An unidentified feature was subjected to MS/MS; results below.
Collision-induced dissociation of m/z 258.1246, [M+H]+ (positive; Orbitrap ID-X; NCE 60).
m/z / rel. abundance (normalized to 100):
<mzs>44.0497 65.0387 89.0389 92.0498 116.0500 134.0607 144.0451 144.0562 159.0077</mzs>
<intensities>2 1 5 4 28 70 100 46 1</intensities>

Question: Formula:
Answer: C14H15N3O2
Question: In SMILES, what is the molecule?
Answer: C1(=O)CN(C(=O)c2ccc3cc[nH]c3c2)CCCN1
